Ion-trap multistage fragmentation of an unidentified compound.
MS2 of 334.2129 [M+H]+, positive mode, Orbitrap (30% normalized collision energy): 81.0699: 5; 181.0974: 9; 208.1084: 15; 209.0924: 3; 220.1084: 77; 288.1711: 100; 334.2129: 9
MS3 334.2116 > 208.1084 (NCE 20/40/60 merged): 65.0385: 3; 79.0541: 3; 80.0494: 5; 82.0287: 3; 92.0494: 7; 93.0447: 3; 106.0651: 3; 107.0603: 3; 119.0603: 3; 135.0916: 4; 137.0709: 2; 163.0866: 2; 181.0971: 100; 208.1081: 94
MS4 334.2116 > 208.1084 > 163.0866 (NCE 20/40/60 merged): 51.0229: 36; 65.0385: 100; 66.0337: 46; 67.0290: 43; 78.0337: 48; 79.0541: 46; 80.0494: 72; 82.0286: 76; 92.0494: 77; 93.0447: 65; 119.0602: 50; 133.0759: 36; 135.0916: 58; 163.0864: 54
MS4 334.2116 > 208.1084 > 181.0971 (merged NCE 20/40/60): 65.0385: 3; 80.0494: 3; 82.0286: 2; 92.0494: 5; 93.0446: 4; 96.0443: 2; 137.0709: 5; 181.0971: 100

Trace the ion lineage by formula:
C18H28N3O3+ -(C8H14O)-> C10H14N3O2+ -(CH3NO)-> C9H11N2O+
C18H28N3O3+ -(C8H14O)-> C10H14N3O2+ -(CHN)-> C9H13N2O2+
{"formula": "C18H27N3O3", "smiles": "CCOC1(C)CCN(C(=O)c2cc(N3CCOCC3)ccn2)CC1"}
